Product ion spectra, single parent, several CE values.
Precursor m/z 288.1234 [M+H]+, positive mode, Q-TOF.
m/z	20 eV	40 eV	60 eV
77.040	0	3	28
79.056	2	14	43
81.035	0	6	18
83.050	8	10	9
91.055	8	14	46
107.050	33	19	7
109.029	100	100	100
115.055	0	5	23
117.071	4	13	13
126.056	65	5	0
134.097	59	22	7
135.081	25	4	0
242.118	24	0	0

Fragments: 242.118 C15H16NO2+, 135.081 C9H11O+, 134.097 C9H12N+, 126.056 C6H8NO2+, 117.071 C9H9+, 115.055 C9H7+, 109.029 C6H5O2+, 107.050 C7H7O+
Formula: C16H17NO4
Smiles: O=C(O)C(CC)(NC(=O)c1coc(C)c1)c1ccccc1
Name: 2-[(5-methylfuran-3-yl)formamido]-2-phenylbutanoic acid
